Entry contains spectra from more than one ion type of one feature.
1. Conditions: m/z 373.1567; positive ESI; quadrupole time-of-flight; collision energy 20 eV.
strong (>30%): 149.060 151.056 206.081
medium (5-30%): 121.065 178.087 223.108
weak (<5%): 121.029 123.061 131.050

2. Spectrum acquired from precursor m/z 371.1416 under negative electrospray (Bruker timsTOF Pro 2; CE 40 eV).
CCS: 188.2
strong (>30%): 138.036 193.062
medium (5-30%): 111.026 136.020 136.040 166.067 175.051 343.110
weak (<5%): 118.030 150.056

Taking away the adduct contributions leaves 372.1494 from 373.1567 as [M+H]+, 372.1489 from 371.1416 as [M-H]-.
1. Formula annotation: C20H21FN2O4
2. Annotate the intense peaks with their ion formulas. from the [M-H]- precursor, 193.062 C9H9N2O3-; 175.051 C9H7N2O2-; 138.036 C7H5FNO-; 136.020 C7H3FNO-; 111.026 C6H4FO-
3. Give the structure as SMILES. CCOc1ccccc1C(=O)NCC(=O)NC1CCOc2c(F)cccc21
